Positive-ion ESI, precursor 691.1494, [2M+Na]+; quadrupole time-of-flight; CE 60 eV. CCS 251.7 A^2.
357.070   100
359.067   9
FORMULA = C13H16F2N2O4S
